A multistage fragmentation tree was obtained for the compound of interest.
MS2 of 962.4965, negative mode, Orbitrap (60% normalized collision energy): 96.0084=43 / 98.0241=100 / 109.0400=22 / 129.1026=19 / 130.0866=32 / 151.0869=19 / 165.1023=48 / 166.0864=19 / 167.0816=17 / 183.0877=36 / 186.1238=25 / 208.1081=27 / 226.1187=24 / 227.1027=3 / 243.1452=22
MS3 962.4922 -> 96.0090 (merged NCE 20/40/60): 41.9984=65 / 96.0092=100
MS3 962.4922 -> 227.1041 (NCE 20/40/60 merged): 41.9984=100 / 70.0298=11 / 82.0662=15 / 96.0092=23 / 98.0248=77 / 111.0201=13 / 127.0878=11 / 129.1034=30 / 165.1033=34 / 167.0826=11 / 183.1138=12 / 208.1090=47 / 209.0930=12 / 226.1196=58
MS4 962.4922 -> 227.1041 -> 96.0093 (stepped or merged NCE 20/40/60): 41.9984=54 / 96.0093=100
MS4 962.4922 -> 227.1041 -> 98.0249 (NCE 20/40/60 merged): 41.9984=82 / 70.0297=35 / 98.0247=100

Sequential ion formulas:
C43H68N11O14- -(C33H53N9O10)-> C10H15N2O4-
ADDUCT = [M-H]-
FORMULA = C43H69N11O14
NAME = Carcinoembryonic Antigen CEA
SMILES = CC(C)CC(NC(=O)C(CC(N)=O)NC(=O)C(CC(C)C)NC(=O)C(CC(N)=O)NC(=O)C(C)NC(=O)CNC(=O)C(CO)NC(=O)C(CC(C)C)NC(=O)C(N)Cc1ccc(O)cc1)C(=O)O
